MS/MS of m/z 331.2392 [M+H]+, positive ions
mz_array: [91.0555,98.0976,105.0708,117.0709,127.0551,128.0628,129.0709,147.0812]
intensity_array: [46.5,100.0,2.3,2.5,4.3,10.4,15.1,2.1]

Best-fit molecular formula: C20H30N2O2
Assign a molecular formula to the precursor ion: C20H31N2O2+
Write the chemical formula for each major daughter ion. 129.0709 C10H9+; 98.0976 C6H12N+; 91.0555 C7H7+
Rings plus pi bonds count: 7
Translate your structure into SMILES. O=C(CCCc1ccccc1)N1CCC(CN2CCOCC2)CC1
What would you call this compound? 1-{4-[(morpholin-4-yl)methyl]piperidin-1-yl}-4-phenylbutan-1-one
Which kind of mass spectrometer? Bruker timsTOF Pro 2
CE: 60 eV
Collision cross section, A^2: 177.6
